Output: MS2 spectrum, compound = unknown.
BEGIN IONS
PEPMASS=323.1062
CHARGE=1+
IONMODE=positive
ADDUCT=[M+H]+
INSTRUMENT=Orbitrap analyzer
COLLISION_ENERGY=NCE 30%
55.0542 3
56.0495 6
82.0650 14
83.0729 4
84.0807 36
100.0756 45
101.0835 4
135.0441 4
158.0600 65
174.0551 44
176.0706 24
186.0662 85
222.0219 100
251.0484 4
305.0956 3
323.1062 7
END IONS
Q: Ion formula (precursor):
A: C15H19N2O4S+
Q: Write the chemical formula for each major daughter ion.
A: 222.0219 C10H8NO3S+, 158.0600 C10H8NO+, 100.0756 C5H10NO+, 84.0807 C5H10N+, 82.0650 C5H8N+
Q: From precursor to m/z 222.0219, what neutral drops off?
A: C5H11NO
Q: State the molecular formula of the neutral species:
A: C15H18N2O4S
Q: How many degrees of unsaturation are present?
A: 8
Q: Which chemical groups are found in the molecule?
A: alcohol; sulfonamide; benzene ring; pyrrolidine
Q: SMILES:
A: Cc1nc(-c2ccc(S(=O)(=O)N3CCC(CO)C3)cc2)co1
